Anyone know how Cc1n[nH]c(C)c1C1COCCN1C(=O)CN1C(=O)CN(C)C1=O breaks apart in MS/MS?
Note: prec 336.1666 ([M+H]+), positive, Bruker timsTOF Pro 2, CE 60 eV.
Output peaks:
intense [above 30% of base peak]: [99.056 [C4H7N2O+]]
moderate [5-30%]: [139.087 [C7H11N2O+] 127.051 [C5H7N2O2+] 110.084 [C6H10N2+] 109.076 [C6H9N2+]]
faint [below 5%]: [97.076 [C5H9N2+] 69.057 [C4H7N+]]
Collision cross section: 170.0
